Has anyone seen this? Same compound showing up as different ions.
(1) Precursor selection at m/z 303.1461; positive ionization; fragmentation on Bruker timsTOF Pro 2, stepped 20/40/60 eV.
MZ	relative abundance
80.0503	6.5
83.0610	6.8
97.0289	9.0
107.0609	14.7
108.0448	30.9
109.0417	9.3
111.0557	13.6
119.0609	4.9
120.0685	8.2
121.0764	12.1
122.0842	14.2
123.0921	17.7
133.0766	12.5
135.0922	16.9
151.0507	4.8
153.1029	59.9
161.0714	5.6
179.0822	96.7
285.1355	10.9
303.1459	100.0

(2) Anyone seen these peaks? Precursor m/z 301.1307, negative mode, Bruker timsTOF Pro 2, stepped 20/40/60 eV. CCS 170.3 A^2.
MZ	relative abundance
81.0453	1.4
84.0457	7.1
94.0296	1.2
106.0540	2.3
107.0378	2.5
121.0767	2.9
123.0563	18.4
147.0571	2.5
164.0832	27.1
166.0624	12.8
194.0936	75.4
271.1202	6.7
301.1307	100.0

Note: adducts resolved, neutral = 302.1388 from 303.1461 as [M+H]+; 302.1380 from 301.1307 as [M-H]-.
Neutral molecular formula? C15H18N4O3. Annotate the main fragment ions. from the [M+H]+ precursor, 179.0822 C9H11N2O2+, 153.1029 C8H13N2O+, 135.0922 C8H11N2+, 123.0921 C7H11N2+, 108.0448 C6H6NO+. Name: (2R,3R)-N-[(3-hydroxypyridin-2-yl)methyl]-2-(1-methyl-1H-imidazol-2-yl)oxolane-3-carboxamide. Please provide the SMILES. Cn1ccnc1C1OCCC1C(=O)NCc1ncccc1O.
